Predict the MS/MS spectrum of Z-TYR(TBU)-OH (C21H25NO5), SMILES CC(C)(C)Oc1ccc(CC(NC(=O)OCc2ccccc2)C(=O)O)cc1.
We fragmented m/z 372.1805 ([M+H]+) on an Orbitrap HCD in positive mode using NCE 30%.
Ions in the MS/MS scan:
91.0538 (100), 226.1225 (58), 255.1019 (42)
